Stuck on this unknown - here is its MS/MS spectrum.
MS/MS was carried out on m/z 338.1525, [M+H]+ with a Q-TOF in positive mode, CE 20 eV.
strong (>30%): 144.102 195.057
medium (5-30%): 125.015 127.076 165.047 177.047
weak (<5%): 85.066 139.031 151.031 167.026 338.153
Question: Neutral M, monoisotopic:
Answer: 337.1445
Question: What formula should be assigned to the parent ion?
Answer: C18H25ClNO3+
Question: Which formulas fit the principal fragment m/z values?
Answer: 195.057 C11H12ClO+; 177.047 C11H10Cl+; 167.026 C9H8ClO+; 165.047 C10H10Cl+; 151.031 C9H8Cl+; 144.102 C7H14NO2+; 127.076 C7H11O2+; 125.015 C7H6Cl+
Question: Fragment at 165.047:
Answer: C10H10Cl+
Question: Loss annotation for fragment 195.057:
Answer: C7H13NO2
Question: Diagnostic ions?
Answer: 125.015 = chlorobenzyl
Question: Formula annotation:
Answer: C18H24ClNO3
Question: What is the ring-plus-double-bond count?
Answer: 7
Question: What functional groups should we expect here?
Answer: ester; methoxy; secondary amine; benzene ring; aryl chloride
Question: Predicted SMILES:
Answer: COC(=O)CC1(CNC2(c3ccc(Cl)cc3)CCOCC2)CC1
